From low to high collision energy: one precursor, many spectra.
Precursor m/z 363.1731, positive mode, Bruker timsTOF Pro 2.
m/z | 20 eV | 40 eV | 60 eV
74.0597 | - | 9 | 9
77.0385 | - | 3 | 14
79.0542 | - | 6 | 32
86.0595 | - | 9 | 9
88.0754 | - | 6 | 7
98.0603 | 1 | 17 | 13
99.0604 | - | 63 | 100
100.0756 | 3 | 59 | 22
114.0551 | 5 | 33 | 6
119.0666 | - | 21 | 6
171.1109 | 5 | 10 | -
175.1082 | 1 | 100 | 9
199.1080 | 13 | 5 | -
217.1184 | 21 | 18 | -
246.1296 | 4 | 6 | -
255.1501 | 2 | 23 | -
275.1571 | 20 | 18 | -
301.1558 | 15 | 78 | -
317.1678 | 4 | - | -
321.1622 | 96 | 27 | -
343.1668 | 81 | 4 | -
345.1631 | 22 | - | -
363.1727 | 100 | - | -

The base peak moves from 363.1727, C16H25F2N2O5+, at the lowest energy to 99.0604, C6H8F+, at the highest.
Q: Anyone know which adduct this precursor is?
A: [M+H]+
Q: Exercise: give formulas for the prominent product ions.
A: 345.1631 C16H23F2N2O4+; 343.1668 C16H24FN2O5+; 321.1622 C14H23F2N2O4+; 301.1558 C14H22FN2O4+; 275.1571 C13H21F2N2O2+; 255.1501 C13H20FN2O2+; 217.1184 C9H17N2O4+; 199.1080 C9H15N2O3+
Q: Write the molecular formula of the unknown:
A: C16H24F2N2O5
Q: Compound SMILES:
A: CC(=O)N(CC(=O)O)CC1CN(C(=O)C2CCC(F)(F)CC2)CCO1
